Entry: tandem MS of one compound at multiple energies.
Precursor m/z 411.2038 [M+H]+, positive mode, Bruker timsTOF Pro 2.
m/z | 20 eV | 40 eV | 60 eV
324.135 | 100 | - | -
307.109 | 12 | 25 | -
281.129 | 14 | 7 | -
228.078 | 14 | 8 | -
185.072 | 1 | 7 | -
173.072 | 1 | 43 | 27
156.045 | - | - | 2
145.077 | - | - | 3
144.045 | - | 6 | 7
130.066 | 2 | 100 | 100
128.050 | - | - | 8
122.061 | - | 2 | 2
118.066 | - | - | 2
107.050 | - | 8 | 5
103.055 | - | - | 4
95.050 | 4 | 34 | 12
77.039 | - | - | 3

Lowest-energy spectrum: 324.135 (C18H18N3O3+) on top. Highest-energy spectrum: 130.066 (C9H8N+) on top.
- Assigned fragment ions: 324.135 C18H18N3O3+; 307.109 C18H15N2O3+; 281.129 C17H17N2O2+; 228.078 C12H10N3O2+; 173.072 C10H9N2O+; 130.066 C9H8N+; 95.050 C6H7O+
- What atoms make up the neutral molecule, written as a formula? C22H26N4O4
- Enter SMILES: Cc1ccc(C(CNC(=O)Cn2cc(C(N)=O)c3ccccc32)N2CCOCC2)o1
